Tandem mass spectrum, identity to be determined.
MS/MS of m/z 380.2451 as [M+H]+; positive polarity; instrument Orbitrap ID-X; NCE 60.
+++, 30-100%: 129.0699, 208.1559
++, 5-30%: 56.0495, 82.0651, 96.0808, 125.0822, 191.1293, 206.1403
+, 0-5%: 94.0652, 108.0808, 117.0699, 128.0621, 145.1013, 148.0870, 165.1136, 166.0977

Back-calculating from [M+H]+, 380.2451 - 1.0073 yields a neutral mass of 379.2378 Da.
5 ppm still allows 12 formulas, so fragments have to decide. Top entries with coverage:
C19H30FN5O2 -1.4 ppm, 100%
C22H29N5O +1.6 ppm, 100%
C20H34N3O2P -2.7 ppm, 43%
Result: C22H29N5O (+1.6 ppm, RDBE 11). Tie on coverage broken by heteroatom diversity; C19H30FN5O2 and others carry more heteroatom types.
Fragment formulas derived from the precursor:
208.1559 C10H18N5+, loss of C12H12O
206.1403 C10H16N5+, loss of C12H14O
129.0699 C10H9+, loss of C12H21N5O
125.0822 C5H9N4+, loss of C17H21NO
82.0651 C5H8N+, loss of C17H22N4O
Pretty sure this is O=C(CC1CCc2ccccc2C1)N1CCC(c2nnc3n2CCNC3)CC1 - formula checks out as C22H29N5O.
Isomers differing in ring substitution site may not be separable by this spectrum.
